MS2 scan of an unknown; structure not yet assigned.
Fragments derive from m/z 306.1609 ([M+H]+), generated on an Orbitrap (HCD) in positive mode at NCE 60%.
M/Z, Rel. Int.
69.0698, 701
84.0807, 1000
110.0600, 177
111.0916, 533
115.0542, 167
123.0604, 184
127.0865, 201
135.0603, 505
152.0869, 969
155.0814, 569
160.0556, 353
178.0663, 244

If [M+H]+ is correct, the neutral compound is 306.1609 - 1.0073 = 305.1536 Da.
Accurate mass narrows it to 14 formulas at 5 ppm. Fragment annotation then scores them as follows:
C16H20FN3O2 -1.1 ppm, 100%
C9H17F2N9O +4.0 ppm, 87%
C13H21F2N3O3 -4.8 ppm, 77%
Unlike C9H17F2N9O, C16H20FN3O2 can explain m/z 155.0814, namely as C7H11N2O2+.
Record: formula C16H20FN3O2; mass accuracy -1.1 ppm; RDBE 8; chosen by fragment support.
Given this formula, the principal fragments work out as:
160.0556 C10H7FN+, loss of C6H14N2O2
155.0814 C7H11N2O2+, loss of C9H10FN
152.0869 C9H11FN+, loss of C7H10N2O2
135.0603 C9H8F+, loss of C7H13N3O2
111.0916 C6H11N2+, loss of C10H10FNO2
84.0807 C5H10N+, loss of C11H11FN2O2
69.0698 C5H9+, loss of C11H12FN3O2
Answer: C16H20FN3O2, O=C1NCCCCC1NC(=O)N1CCc2c(F)cccc2C1
